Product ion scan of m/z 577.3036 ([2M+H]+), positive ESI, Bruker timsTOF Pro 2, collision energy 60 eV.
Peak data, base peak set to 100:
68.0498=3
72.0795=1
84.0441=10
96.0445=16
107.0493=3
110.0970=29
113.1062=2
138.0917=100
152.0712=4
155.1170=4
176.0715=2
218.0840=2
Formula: C16H20N2O3
Groups: amide; lactam; phenol; benzene ring
Smiles: CC1CC1N1CC(NC(=O)Cc2ccccc2O)CC1=O
